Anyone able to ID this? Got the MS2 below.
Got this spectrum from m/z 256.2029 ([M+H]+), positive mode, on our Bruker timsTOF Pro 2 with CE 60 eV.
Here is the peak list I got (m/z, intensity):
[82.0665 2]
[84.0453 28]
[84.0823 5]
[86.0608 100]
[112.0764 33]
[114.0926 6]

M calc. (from [M+H]+): 256.2029 - 1.0073 = 255.1956 Da
A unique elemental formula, C13H25N3O2, is obtained at 10 ppm (+3.7 ppm; RDBE 3).
Proposed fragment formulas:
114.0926 C6H12NO+, loss of C7H14N2O
112.0764 C6H10NO+, loss of C7H16N2O
86.0608 C4H8NO+, loss of C9H18N2O
84.0823 C5H10N+, loss of C8H16N2O2
84.0453 C4H6NO+, loss of C9H20N2O
For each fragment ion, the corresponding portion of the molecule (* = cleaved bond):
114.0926 *C1CC(=O)N(CC)C1
112.0764 *C1CC(=O)N(CC)C1
86.0608 *C1COCCN1
84.0453 *C1COCCN1
The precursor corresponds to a C13H25N3O2 species with structure CCN1CC(NC(C)CC2COCCN2)CC1=O.
